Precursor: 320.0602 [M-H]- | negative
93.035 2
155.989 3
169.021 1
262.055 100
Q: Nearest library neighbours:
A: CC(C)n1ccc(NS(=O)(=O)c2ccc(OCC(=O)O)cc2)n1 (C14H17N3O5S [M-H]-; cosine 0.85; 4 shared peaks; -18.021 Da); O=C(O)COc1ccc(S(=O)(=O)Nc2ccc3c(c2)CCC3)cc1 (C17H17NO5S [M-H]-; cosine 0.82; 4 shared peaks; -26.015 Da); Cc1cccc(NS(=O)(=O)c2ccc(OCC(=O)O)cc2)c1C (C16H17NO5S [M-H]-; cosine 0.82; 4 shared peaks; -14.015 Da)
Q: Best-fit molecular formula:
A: C15H15NO5S
Q: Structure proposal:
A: Cc1cccc(NS(=O)(=O)c2ccc(OCC(=O)O)cc2)c1
Q: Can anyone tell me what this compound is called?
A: 2-{4-[(3-methylphenyl)sulfamoyl]phenoxy}acetic acid
Q: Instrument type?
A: Bruker timsTOF Pro 2
Q: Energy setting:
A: 20 eV
Q: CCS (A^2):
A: 168.2
